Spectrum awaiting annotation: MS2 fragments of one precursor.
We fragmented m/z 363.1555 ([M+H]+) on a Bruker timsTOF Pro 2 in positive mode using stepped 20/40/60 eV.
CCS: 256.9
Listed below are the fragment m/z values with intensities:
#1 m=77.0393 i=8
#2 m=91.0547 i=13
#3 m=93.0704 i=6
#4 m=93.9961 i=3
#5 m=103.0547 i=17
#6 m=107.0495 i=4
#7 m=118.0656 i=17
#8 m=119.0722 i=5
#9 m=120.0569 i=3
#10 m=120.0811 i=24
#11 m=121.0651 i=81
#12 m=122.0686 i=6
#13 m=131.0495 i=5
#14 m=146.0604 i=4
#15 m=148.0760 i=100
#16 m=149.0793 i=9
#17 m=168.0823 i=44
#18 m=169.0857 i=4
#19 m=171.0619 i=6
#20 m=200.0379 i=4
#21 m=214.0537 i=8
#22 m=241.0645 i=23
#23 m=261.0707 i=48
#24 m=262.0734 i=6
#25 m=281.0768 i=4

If [M+H]+ is correct, the neutral compound is 363.1555 - 1.0073 = 362.1482 Da.
Taking C16H24F2N2O3S from the 91 candidates at 10 ppm (+1.8 ppm error, RDBE 5).
Fragment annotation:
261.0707 C10H14FN2O3S+, loss of C6H11F
168.0823 C9H11FNO+, loss of C7H14FNO2S
148.0760 C9H10NO+, loss of C7H15F2NO2S
121.0651 C8H9O+, loss of C8H16F2N2O2S
120.0811 C8H10N+, loss of C8H15F2NO3S
Which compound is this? N-({2-[2-(difluoromethoxy)phenyl]ethyl}sulfamoyl)-N-methylcyclohexanamine, C16H24F2N2O3S, SMILES c1cccc(OC(F)F)c1CCNS(=O)(=O)N(C)C1CCCCC1.
